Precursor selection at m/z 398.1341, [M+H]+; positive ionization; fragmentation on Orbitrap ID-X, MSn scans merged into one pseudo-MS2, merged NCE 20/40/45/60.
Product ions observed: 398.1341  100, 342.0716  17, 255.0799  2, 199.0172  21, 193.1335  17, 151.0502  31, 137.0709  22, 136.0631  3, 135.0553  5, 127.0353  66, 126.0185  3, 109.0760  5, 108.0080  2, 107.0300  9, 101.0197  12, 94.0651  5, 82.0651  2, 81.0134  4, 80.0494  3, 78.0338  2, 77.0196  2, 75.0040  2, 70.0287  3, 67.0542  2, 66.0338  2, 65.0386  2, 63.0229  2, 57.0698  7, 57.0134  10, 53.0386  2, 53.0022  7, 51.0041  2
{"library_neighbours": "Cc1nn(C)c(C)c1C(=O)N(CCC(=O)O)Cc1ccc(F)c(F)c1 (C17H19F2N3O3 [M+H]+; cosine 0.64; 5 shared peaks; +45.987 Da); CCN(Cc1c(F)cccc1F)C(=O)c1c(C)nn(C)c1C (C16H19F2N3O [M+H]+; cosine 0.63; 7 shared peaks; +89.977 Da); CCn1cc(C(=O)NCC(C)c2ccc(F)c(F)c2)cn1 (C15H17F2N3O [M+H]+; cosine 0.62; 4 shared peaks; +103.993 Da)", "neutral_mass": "397.1272", "formula": "C18H21F2N3O3S", "smiles": "CC(C)CN1CCn2cc(S(=O)(=O)NCc3ccc(F)cc3F)cc2C1=O"}
